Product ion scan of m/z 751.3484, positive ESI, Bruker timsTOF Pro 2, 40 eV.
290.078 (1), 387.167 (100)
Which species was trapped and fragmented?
[2M+Na]+
Predicted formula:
C22H24N2O3
Sum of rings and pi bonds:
12
Title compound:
7-(2-methoxyphenyl)-N-(1-methylpiperidin-4-yl)-1-benzofuran-2-carboxamide
Identify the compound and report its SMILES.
COc1ccccc1-c1cccc2cc(C(=O)NC3CCN(C)CC3)oc12
